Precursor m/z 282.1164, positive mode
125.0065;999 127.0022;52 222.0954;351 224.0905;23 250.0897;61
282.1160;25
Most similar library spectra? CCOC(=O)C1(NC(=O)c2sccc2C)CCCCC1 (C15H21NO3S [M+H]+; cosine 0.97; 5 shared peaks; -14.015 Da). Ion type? [M+H]+. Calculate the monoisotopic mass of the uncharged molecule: 281.1086. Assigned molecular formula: C14H19NO3S. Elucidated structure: COC(=O)C1(NC(=O)c2sccc2C)CCCCC1. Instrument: Bruker timsTOF Pro 2. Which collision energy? 20 eV. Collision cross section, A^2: 159.6.
